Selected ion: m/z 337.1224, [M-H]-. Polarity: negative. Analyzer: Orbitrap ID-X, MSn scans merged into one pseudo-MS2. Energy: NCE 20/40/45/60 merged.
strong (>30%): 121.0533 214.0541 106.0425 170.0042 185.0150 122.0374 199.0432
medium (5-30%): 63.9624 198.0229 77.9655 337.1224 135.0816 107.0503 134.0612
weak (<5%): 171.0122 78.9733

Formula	C16H22N2O4S
Fragments	214.0541 C9H12NO3S-, 199.0432 C9H11O3S-, 198.0229 C8H8NO3S-, 185.0150 C7H7NO3S-, 170.0042 C7H6O3S-, 121.0533 C7H7NO-, 106.0425 C7H6O-, 63.9624 O2S-
Smiles	CCOc1ccc(S(=O)(=O)NCC(O)c2cccn2C)cc1C
